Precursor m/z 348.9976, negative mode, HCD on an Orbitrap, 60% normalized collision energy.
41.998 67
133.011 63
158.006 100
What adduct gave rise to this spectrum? [M+Cl]-. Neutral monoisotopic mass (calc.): 314.0281. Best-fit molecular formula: C16H11ClN2OS. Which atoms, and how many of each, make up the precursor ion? C16H11Cl2N2OS-. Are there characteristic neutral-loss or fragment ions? 41.998 = cyanate. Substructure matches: amide; benzene ring; thiophene; aryl chloride. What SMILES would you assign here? O=C(NN=Cc1cccc(Cl)c1)c1csc2ccccc12.
